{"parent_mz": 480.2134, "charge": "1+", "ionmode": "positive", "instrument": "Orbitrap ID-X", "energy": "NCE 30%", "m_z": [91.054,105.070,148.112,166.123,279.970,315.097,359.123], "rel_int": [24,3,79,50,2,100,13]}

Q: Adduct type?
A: [M+H]+
Q: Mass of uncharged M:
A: 479.2056
Q: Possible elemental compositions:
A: C26H29N3O6 (+1.0 ppm), C13H34ClN9O6S (+4.2 ppm), C21H35FNO8P (-4.8 ppm), C17H31F5N5O3P (-4.9 ppm); 112 CHNOPSFCl formulas within 5 ppm
Q: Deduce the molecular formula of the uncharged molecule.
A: C26H29N3O6
Q: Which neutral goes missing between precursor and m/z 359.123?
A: C8H11N
Q: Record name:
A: Nicardipine
Q: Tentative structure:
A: COC(=O)C1=C(C)NC(C)=C(C(=O)OCCN(C)Cc2ccccc2)C1c1cccc([N+](=O)[O-])c1
